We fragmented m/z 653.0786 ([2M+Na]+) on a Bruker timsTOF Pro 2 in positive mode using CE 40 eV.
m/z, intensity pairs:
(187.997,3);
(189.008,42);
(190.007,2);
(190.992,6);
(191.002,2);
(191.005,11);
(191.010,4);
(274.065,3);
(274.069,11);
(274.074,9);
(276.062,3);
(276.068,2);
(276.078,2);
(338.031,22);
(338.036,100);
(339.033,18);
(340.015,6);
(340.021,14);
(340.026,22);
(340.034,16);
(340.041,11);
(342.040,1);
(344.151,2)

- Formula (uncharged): C12H14ClN3O3S
- Structural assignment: COCC1(S(=O)(=O)Nc2ccc(Cl)c3cn[nH]c23)CC1
